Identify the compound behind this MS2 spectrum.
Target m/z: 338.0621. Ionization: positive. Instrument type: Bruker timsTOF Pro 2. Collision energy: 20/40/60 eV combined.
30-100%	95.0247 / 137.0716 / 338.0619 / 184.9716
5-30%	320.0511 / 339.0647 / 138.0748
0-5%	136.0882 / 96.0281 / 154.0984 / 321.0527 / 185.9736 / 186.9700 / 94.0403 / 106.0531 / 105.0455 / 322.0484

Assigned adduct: [M+H]+. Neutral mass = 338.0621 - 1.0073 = 337.0548 Da.
Elemental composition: C13H16BrN5O, +3.0 ppm, RDBE 8.
Which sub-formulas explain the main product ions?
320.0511 C13H15BrN5+, loss of water (H2O)
184.9716 C6H6BrN2+, loss of C7H11N3O
137.0716 C7H9N2O+, loss of C6H8BrN3
136.0882 C7H10N3+, loss of C6H7BrN2O
95.0247 C4H3N2O+, loss of C9H14BrN3
Fragments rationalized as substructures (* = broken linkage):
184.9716 *C(C)c1ncc(Br)cn1
137.0716 *C(=O)c1ccn(C(C)C)n1
95.0247 *C(=O)c1ccn(*)n1
Annotation: CC(NC(=O)c1ccn(C(C)C)n1)c1ncc(Br)cn1, C13H16BrN5O
